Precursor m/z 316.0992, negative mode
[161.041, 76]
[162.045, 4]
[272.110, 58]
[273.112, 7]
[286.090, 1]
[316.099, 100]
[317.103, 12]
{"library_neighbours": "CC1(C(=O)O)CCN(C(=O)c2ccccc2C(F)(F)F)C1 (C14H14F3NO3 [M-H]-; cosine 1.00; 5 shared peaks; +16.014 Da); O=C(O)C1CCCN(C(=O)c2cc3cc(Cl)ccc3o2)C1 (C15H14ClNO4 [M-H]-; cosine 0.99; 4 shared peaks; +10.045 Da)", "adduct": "[M-H]-", "neutral_mass": "317.1063", "candidate_formulas": "C17H16FNO4 (+0.4 ppm), C9H23N3O5S2 (-4.5 ppm), C15H15F4NO2 (+8.2 ppm); 53 CHNOPSFCl formulas within 10 ppm", "formula": "C17H16FNO4", "fragments": "272.110 C16H15FNO2-; 161.041 C10H6FO-", "smiles": "OC(=O)C1(C)CCN(C(=O)c2ccc(-c3ccc(F)cc3)o2)C1", "instrument": "Bruker timsTOF Pro 2", "collision_energy": "20 eV", "ccs": "179.8"}
